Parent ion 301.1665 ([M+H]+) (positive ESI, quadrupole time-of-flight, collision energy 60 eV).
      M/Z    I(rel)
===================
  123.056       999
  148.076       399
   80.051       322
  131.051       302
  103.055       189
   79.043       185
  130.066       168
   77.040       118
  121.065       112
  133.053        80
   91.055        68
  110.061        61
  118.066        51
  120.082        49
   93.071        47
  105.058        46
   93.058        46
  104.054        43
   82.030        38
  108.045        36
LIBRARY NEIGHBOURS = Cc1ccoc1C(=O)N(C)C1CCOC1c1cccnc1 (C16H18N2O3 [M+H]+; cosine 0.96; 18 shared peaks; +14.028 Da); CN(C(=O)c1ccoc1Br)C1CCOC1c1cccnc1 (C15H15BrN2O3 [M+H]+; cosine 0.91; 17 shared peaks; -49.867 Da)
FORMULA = C16H20N4O2
FRAGMENTS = 148.076 C9H10NO+; 131.051 C9H7O+; 130.066 C9H8N+; 123.056 C6H7N2O+; 103.055 C8H7+; 80.051 C5H6N+; 79.043 C5H5N+; 77.040 C6H5+
SMILES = Cc1nn(C)cc1C(=O)N(C)C1CCOC1c1cccnc1
